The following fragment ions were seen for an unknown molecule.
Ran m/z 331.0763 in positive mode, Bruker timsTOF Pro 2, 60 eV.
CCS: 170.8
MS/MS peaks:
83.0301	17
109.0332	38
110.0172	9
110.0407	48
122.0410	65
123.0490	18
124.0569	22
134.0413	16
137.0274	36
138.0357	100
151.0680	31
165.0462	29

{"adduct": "[M+H]+", "precursor_ion": "C13H16FN2O5S+", "formula": "C13H15FN2O5S", "rdbe": "7", "smiles": "CS(=O)(=O)Nc1ccc(F)cc1C(=O)NC1CC(C(=O)O)C1"}
